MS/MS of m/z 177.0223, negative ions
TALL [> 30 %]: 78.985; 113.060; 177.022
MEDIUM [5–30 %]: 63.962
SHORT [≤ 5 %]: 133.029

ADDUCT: [M-H]-
FORMULA: C6H10O4S
FRAGMENTS: 113.060 C6H9O2-, 78.985 CH3O2S-, 63.962 O2S-
SMILES: C1CC(C(=O)O)CCS1(=O)=O
INSTRUMENT: Orbitrap ID-X
COLLISION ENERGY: NCE 30%
